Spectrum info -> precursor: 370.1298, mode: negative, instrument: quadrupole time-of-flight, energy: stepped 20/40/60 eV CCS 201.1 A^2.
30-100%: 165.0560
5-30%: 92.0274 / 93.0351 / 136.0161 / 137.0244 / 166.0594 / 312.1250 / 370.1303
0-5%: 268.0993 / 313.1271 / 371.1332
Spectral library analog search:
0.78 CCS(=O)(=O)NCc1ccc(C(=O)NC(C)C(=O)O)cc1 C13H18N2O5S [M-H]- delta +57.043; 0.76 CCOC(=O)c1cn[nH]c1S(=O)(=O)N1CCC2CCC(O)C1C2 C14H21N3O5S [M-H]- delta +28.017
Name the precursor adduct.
[M-H]-
What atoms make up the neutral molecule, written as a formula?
C20H21NO6
Known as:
ethyl 4-{[(3,4-dihydro-2H-1,5-benzodioxepin-7-yl)carbamoyl]methoxy}benzoate
Structure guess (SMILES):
CCOC(=O)c1ccc(OCC(=O)Nc2ccc3c(c2)OCCCO3)cc1
